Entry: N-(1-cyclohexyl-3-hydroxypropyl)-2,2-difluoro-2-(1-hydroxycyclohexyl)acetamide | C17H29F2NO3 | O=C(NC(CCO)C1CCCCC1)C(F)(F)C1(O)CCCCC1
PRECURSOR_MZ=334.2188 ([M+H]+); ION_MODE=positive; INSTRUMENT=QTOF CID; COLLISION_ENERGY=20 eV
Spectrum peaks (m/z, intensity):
strong (>30%): 296.203 316.209 [C17H28F2NO2+] 334.220 [C17H30F2NO3+]
medium (5-30%): 123.117 [C9H15+] 141.128 [C9H17O+] 156.083 176.089 [C8H12F2NO+] 298.198 [C17H26F2NO+]
Ion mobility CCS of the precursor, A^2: 178.1
